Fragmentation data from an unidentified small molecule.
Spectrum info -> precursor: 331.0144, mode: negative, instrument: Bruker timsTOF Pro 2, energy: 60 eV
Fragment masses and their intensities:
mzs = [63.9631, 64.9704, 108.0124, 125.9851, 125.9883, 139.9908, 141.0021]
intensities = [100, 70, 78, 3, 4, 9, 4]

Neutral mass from [M-H]-: 331.0144 + 1.0073 = 332.0217 Da.
Got 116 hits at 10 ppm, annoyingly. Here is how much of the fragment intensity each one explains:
C13H8N4O5S +0.4 ppm, 100%
C11H10F2N4O2S2 +1.1 ppm, 100%
C10H12ClF3N2O3S +2.3 ppm, 100%
Explained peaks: C10H12ClF3N2O3S ties C13H8N4O5S. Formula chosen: C10H12ClF3N2O3S (+2.3 ppm, RDBE 4).
Key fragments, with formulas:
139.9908 C6H3ClNO-, loss of C4H8F3NO2S
108.0124 C2H6NO2S-, loss of C8H5ClF3NO
64.9704 HO2S-, loss of C10H10ClF3N2O
63.9631 O2S-, loss of C10H11ClF3N2O
Fragment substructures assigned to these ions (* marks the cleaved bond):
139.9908 *Nc1ccc(O*)c(Cl)c1
108.0124 *S(=O)(=O)N(C)C
Our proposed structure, CN(C)S(=O)(=O)Nc1ccc(OCC(F)(F)F)c(Cl)c1, matches the formula C10H12ClF3N2O3S.
